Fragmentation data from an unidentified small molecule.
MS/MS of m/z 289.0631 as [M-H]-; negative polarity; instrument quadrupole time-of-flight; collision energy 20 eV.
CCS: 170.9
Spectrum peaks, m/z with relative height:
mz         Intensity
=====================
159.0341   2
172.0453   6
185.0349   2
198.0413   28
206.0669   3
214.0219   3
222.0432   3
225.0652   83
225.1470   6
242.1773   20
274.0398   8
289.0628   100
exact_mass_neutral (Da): 290.0701. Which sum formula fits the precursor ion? C12H12F3N2OS-. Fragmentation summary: 274.0398 C11H9F3N2OS-, 225.0652 C11H8F3N2-. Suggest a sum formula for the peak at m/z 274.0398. C11H9F3N2OS-. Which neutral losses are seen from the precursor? CH3 (a methyl radical) to 274.0398. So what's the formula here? C12H13F3N2OS. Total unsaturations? 6. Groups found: aniline nitrogen; nitrile; benzene ring; trifluoromethyl. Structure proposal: CS(=O)CCCNc1cc(C#N)ccc1C(F)(F)F.
